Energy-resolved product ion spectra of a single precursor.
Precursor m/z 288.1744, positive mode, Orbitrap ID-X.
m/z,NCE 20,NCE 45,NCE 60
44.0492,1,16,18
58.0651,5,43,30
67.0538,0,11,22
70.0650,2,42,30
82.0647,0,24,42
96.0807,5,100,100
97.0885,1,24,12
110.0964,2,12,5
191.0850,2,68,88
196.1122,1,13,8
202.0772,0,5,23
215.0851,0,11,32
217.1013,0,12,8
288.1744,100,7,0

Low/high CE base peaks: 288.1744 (C21H22N+) / 96.0807 (C6H10N+).
{"adduct": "[M+H]+", "fragments": "217.1013 C17H13+, 215.0851 C17H11+, 202.0772 C16H10+, 196.1122 C14H14N+, 191.0850 C15H11+, 110.0964 C7H12N+, 97.0885 C6H11N+, 96.0807 C6H10N+", "formula": "C21H21N", "class": "Benzenoids > Dibenzocycloheptenes", "name": "Cyproheptadine", "smiles": "C1CN(C)CCC1=C1c2ccccc2C=Cc2ccccc21"}
